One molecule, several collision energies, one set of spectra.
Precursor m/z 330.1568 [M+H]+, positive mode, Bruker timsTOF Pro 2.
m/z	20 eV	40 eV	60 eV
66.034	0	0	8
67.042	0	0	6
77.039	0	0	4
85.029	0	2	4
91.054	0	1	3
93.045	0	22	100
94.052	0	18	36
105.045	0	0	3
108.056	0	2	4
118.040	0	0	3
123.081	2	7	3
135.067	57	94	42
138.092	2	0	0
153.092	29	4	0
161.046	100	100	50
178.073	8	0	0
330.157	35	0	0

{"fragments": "161.046 C7H5N4O+; 153.092 C9H13O2+; 135.067 C6H7N4+", "formula": "C16H19N5O3", "smiles": "CCc1ccc(C(COC)NC(=O)Nc2nnc3ccccn23)o1"}
